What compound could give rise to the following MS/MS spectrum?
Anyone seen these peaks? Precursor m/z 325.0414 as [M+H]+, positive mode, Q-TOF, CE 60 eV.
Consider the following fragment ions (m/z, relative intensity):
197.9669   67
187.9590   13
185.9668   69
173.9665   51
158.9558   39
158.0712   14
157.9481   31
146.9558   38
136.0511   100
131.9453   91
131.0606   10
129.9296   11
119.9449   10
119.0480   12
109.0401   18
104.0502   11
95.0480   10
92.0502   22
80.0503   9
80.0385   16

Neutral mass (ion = [M+H]+): 325.0414 - 1.0073 = 324.0341 Da.
The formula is C11H13BrN6O (+2.2 ppm, RDBE 8).
Explaining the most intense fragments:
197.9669 C6H5BrN3+, loss of C5H9N3O
185.9668 C5H5BrN3+, loss of C6H9N3O
173.9665 C4H5BrN3+, loss of C7H9N3O
158.9558 C4H4BrN2+, loss of C7H10N4O
136.0511 C6H6N3O+, loss of C5H8BrN3
Likely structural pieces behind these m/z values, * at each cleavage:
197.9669 *CN(C*)c1ncncc1Br
173.9665 *N(*)c1ncncc1Br
158.9558 *c1ncncc1Br
Correct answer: C1C(OC)C(c2c[nH]nn2)CN1c1ncncc1Br with formula C11H13BrN6O
